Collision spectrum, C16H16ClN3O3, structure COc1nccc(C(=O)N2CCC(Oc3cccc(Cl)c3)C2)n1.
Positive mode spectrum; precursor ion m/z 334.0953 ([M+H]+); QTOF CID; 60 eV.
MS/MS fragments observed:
strong (>30%): 109.0402 [C5H5N2O+]
medium (5-30%): 81.0454 [C4H5N2+] 82.0296 [C4H4NO+] 82.0532 [C4H6N2+] 95.0245 [C4H3N2O+] 111.0555 [C5H7N2O+] 125.0161 [C7H6Cl+] 137.0351 [C6H5N2O2+]
CCS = 173.4
